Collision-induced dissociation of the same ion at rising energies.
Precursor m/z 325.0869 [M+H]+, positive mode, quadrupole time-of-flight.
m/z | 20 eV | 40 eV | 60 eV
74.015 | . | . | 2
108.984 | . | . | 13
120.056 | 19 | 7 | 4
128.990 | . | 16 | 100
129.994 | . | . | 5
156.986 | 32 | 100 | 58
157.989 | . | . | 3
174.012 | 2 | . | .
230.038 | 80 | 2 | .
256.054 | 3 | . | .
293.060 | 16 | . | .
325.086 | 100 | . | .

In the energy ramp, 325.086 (C14H15ClFN4O2+) starts as the base peak and 128.990 (C6H3ClF+) ends as it.
1. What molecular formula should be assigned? C14H14ClFN4O2
2. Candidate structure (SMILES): c1(F)cc(Cl)cc(C(=O)N2CC(OC)CC2c2ncn[nH]2)c1
3. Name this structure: 5-[(2S,4R)-1-(3-chloro-5-fluorobenzoyl)-4-methoxypyrrolidin-2-yl]-1H-1,2,4-triazole
